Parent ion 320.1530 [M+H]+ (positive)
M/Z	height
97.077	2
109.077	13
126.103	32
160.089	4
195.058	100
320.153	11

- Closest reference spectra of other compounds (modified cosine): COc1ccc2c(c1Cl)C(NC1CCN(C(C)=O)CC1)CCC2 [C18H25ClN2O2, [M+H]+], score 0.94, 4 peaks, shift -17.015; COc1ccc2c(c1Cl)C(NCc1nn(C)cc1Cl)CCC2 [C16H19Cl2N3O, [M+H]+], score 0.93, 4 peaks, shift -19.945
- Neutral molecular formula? C17H22ClN3O
- Total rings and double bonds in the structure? 8
- Tentative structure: COc1ccc(Cl)c2c1CCCC2NCc1cc(C)nn1C
- Which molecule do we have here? 8-chloro-N-[(1,3-dimethyl-1H-pyrazol-5-yl)methyl]-5-methoxy-1,2,3,4-tetrahydronaphthalen-1-amine
- Instrument: Bruker timsTOF Pro 2
- Collision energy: 20 eV
- Collision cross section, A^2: 175.9
